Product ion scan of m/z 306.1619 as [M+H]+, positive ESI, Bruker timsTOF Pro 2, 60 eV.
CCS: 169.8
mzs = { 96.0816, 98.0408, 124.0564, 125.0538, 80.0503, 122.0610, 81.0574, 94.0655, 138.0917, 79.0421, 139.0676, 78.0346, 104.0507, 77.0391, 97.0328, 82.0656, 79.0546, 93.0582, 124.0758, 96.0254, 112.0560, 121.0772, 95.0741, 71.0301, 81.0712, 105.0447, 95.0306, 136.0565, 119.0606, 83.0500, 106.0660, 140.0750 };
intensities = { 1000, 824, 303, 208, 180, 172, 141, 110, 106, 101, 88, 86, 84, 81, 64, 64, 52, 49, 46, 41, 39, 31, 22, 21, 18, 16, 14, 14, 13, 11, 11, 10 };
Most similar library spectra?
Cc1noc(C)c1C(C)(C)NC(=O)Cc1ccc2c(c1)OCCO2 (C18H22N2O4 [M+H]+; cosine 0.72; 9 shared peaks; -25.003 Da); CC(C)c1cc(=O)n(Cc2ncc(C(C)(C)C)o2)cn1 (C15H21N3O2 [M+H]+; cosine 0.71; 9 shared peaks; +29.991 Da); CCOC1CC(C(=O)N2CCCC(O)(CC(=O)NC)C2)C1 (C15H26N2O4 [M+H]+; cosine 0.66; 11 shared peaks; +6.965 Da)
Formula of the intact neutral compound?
C16H20FN3O2
Best-matching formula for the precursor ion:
C16H21FN3O2+
Major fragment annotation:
138.0917 C8H12NO+, 124.0564 C7H7FN+, 98.0408 C5H5FN+, 96.0816 C6H10N+, 94.0655 C6H8N+
Substructures:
amide, pyridine, aryl fluoride
Proposed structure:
Cc1noc(C)c1C(C)(C)C(=O)NC(C)c1ccncc1F
